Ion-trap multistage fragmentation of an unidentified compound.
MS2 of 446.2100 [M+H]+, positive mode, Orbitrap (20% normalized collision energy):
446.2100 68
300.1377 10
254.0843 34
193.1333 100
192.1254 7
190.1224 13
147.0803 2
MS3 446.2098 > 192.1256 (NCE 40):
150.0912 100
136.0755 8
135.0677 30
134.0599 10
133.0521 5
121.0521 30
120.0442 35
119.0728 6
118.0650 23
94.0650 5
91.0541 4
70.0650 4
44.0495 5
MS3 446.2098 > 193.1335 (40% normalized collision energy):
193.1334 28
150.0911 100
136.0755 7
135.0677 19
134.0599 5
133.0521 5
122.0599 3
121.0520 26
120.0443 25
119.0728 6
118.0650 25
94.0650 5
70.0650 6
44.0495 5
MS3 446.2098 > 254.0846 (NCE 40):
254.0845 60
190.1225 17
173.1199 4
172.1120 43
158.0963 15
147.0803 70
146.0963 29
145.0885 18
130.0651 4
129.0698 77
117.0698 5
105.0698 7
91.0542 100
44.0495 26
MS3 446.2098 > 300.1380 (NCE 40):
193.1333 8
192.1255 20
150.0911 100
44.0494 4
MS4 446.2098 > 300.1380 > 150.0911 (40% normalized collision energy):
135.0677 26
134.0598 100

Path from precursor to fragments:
C23H32N3O4S+ -(C12H16NO3S)-> C11H16N2O+
C23H32N3O4S+ -(C12H15NO3S)-> C11H17N2O+
C23H32N3O4S+ -(C11H16N2O)-> C12H16NO3S+
1. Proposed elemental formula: C23H31N3O4S
2. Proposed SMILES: COc1ccccc1N1CCN(S(=O)(=O)CCNC(=O)CCCc2ccccc2)CC1
